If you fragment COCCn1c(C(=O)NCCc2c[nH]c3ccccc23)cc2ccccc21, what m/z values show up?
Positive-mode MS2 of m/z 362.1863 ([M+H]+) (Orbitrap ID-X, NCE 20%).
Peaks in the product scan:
mz,intensity,formula
144.081,8,C10H10N+
170.060,3,C11H8NO+
176.107,23,C11H14NO+
187.087,26,C11H11N2O+
202.086,100,C12H12NO2+
330.160,5,C21H20N3O+
362.186,11,C22H24N3O2+
